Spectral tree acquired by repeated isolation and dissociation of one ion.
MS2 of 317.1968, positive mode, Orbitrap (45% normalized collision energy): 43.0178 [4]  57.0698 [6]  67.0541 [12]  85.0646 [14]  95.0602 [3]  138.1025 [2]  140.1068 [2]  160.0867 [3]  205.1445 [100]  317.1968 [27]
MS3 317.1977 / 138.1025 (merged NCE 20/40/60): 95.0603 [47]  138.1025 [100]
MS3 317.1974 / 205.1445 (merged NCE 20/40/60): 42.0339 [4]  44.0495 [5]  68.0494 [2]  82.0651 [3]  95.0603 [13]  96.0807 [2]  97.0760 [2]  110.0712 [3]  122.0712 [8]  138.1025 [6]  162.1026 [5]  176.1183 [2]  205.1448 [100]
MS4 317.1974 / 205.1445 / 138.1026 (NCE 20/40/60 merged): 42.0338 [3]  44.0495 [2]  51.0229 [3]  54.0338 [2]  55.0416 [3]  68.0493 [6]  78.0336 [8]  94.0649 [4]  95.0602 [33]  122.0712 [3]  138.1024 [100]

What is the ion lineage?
C17H25N4O2+, minus C10H13NO2 gives C7H12N3+
C17H25N4O2+, minus C6H8O2 gives C11H17N4+, minus C4H5N gives C7H12N3+
Adduct: [M+H]+
Formula: C17H24N4O2
Smiles: Cc1ccc(N2CC3CN(C(=O)C4CCOCC4)CC3C2)nn1
